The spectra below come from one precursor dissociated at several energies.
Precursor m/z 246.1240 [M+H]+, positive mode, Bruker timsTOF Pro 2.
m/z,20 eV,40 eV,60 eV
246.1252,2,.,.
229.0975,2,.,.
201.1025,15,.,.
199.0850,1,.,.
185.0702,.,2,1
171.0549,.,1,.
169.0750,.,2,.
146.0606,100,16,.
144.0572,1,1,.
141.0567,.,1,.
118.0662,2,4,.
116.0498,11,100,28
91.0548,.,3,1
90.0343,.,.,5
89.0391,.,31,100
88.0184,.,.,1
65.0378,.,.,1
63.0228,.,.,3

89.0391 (C7H5+) becomes the base peak at high energy, while 146.0606 (C9H8NO+) holds that role at low energy.
Elemental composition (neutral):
C13H15N3O2
Proposed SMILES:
COc1cc(C#N)ccc1CNC1(C(N)=O)CC1
